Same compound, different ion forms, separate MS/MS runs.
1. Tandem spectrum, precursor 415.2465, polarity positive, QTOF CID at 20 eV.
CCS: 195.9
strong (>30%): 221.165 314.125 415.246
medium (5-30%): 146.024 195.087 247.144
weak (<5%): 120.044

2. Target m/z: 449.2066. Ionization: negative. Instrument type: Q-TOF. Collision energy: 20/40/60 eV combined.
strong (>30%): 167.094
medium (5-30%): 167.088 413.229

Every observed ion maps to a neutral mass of 414.2392 from 415.2465 as [M+H]+, 414.2372 from 449.2066 as [M+Cl]-.
1. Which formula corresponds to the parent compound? C21H30N6O3
2. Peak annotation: from the [M+H]+ precursor, 314.125 C15H16N5O3+; 247.144 C14H19N2O2+; 221.165 C13H21N2O+; 195.087 C8H11N4O2+; 146.024 C8H4NO2+
3. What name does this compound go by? N-[4-(dipropylcarbamoyl)phenyl]-4-(5-oxo-2,5-dihydro-1H-1,2,4-triazol-3-yl)piperidine-1-carboxamide
4. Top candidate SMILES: CCCN(CCC)C(=O)c1ccc(NC(=O)N2CCC(c3nc(=O)[nH][nH]3)CC2)cc1
